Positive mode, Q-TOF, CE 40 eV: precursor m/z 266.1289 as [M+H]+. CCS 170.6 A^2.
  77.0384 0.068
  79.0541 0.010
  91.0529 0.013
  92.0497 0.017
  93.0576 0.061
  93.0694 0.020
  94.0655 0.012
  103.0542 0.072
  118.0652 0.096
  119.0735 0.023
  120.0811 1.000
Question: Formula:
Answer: C16H15N3O
Question: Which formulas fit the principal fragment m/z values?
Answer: 120.0811 C8H10N+, 118.0652 C8H8N+, 103.0542 C8H7+, 93.0576 C6H7N+, 77.0384 C6H5+
Question: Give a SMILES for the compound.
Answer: CC(Nc1ccccc1)C(=O)Nc1cccc(C#N)c1
Question: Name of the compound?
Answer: N-(3-cyanophenyl)-2-(phenylamino)propanamide
